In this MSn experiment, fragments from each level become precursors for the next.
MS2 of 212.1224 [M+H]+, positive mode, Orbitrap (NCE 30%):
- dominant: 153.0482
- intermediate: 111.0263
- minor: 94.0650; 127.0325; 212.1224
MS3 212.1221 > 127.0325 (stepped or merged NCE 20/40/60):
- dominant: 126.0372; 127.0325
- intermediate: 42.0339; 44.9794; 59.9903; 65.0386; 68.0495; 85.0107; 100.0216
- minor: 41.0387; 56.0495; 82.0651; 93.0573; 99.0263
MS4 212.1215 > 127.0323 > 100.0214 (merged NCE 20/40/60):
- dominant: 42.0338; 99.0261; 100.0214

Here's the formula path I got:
C10H18N3S+ -(C5H11N)-> C5H7N2S+ -(CHN)-> C4H6NS+
What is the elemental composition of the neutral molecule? C10H17N3S
Into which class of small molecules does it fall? Amines
Proposed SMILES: CCCNC1CCc2nc(N)sc2C1
